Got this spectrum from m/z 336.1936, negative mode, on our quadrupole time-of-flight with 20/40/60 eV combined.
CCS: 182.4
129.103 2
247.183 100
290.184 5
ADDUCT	[M+HCOO]-
CANDIDATE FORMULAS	C16H25N3O2 (+2.5 ppm), C11H26ClN7 (+5.4 ppm), C13H29N3O2S (-9.1 ppm); 9 CHNOPSFCl formulas within 10 ppm
FORMULA	C16H25N3O2
SMILES	CCC(C)C(NC(N)=O)C(=O)NCC(C)c1ccccc1
